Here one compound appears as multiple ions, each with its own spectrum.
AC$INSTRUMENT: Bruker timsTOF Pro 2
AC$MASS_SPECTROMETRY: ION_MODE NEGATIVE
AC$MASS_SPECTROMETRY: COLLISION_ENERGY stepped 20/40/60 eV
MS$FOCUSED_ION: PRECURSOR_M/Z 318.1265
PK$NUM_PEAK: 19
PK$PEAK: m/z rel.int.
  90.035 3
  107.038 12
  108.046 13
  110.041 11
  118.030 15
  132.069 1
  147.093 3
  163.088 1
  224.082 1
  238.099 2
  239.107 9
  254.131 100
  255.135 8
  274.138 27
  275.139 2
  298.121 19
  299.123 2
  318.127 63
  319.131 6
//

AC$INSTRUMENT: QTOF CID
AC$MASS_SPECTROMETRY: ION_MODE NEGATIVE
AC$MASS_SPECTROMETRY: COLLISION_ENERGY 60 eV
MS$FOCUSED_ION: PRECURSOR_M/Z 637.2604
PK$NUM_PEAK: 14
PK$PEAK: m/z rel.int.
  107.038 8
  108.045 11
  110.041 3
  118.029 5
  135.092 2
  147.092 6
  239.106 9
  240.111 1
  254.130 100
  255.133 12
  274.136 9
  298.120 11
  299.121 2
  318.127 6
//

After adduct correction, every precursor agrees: 319.1338 from 318.1265 as [M-H]-, 319.1338 from 637.2604 as [2M-H]-.
FORMULA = C16H18FN3O3
FRAGMENTS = from the [2M-H]- precursor, 298.120 C16H16N3O3-, 274.136 C15H17FN3O-, 254.130 C15H16N3O-, 147.092 C9H11N2-, 108.045 C6H6NO-
SMILES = C(C)(C(=O)Nc1cc(C(=O)O)ccc1F)c1c(C)nn(C)c1C
